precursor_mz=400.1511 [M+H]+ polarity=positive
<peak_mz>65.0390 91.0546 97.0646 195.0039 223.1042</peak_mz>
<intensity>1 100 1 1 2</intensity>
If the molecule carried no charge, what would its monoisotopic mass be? 399.1428. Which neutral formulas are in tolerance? C13H27ClN5O5P (0.0 ppm), C18H23F2N3O3S (+2.5 ppm), C18H26FN3O2S2 (-3.1 ppm), C17H25N3O6S (-6.5 ppm); 125 CHNOPSFCl formulas within 10 ppm. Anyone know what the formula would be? C18H23F2N3O3S. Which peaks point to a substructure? 91.0546 = benzyl/tropylium. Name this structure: N-benzyl-1-(2,2-difluoroethyl)-N-[(oxan-4-yl)methyl]-1H-pyrazole-4-sulfonamide. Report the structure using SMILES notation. O=S(=O)(c1cnn(CC(F)F)c1)N(Cc1ccccc1)CC1CCOCC1. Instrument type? Bruker timsTOF Pro 2. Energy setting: 40 eV. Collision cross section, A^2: 192.3.
